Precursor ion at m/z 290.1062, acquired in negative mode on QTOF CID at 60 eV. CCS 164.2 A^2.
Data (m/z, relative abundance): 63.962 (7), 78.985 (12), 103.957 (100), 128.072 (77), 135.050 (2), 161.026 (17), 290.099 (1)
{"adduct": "[M-H]-", "formula": "C12H21NO5S", "groups": "carboxylic acid; amide; piperidine", "smiles": "C(=O)(CS(=O)(=O)CC(C)C)N1CCCC(C(=O)O)C1", "name": "1-[2-(2-methylpropanesulfonyl)acetyl]piperidine-3-carboxylic acid"}
